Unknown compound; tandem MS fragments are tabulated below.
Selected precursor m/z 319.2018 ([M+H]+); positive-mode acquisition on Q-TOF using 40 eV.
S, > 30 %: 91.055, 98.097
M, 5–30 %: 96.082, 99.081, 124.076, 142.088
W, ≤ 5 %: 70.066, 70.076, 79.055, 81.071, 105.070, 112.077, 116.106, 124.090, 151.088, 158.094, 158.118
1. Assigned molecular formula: C18H26N2O3
2. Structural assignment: OC(C)C1CCN(C(=O)C(=O)NC(C)CCc2ccccc2)C1
